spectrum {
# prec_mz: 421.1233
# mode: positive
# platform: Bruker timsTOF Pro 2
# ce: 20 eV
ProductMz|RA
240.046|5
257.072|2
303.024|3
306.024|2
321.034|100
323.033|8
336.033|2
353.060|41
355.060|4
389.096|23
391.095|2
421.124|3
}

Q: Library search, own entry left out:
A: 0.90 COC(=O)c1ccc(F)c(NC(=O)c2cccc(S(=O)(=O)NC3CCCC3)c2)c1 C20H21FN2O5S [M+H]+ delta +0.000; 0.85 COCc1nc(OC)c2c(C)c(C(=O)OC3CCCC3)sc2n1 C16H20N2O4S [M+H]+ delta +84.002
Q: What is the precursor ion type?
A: [M+H]+
Q: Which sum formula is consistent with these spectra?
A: C20H21FN2O5S
Q: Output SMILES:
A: c1c(C(=O)Nc2ccc(F)c(C(=O)OC)c2)cccc1S(=O)(=O)NC1CCCC1
